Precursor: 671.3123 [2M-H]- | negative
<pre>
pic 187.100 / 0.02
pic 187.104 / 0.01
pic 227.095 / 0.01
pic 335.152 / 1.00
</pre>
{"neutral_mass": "336.1586", "formula": "C19H20N4O2", "fragments": "335.152 C19H19N4O2-", "name": "N-[2-(3-ethyl-1H-1,2,4-triazol-5-yl)phenyl]-2-(4-methylphenoxy)acetamide", "smiles": "CCc1n[nH]c(-c2ccccc2NC(=O)COc2ccc(C)cc2)n1", "instrument": "Bruker timsTOF Pro 2", "collision_energy": "20 eV", "ccs": "248.8"}
